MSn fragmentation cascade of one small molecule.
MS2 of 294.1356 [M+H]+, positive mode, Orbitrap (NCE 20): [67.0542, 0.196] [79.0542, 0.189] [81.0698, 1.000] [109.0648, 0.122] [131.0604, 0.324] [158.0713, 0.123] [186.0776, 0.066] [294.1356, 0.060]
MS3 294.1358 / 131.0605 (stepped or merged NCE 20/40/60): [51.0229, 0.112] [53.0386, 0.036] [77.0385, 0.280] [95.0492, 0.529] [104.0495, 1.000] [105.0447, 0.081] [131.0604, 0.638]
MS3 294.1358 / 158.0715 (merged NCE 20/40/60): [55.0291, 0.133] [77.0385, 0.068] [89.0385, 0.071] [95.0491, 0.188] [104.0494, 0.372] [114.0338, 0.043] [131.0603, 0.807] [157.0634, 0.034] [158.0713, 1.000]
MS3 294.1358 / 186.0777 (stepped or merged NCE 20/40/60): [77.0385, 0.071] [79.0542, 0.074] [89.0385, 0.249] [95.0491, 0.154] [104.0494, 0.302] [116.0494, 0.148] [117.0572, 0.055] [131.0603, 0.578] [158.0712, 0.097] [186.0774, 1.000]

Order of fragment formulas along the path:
C16H16N5O+, minus C8H9N3O gives C8H7N2+
C16H16N5O+, minus C7H8O gives C9H8N5+
formula: C16H15N5O
smiles: c1ccc(-c2n[nH]nc2-c2noc(C3CC4(CC4)C3)n2)cc1
